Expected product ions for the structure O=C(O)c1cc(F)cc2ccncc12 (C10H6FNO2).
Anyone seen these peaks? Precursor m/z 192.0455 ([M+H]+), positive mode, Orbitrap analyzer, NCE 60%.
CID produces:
# strong, > 30 %
146.0398,148.0555
# medium, 5–30 %
91.0540,119.0489,121.0446,147.0477,192.0453
